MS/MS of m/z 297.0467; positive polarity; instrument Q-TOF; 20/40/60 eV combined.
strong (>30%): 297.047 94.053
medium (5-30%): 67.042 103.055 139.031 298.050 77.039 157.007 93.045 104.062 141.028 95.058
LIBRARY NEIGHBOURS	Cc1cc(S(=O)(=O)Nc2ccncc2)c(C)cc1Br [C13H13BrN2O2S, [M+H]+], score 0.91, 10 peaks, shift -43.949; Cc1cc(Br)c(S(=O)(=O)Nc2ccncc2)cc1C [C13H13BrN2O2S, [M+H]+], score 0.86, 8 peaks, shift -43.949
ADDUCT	[M+H]+
NEUTRAL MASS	296.0386
CANDIDATE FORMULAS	C10H14ClFN2O3S (-1.2 ppm), C13H13ClN2O2S (+2.7 ppm), C7H14F2O8S (+5.7 ppm); 72 CHNOPSFCl formulas within 10 ppm
FORMULA	C13H13ClN2O2S
PRECURSOR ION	C13H14ClN2O2S+
FRAGMENTS	157.007 C5H5N2O2S+, 139.031 C8H8Cl+, 103.055 C8H7+, 94.053 C5H6N2+, 77.039 C6H5+
DIAGNOSTIC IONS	77.039 = phenyl
SMILES	N(c1ccncc1)S(=O)(=O)c1cc(C)c(Cl)cc1C
NAME	4-chloro-2,5-dimethyl-N-(pyridin-4-yl)benzene-1-sulfonamide
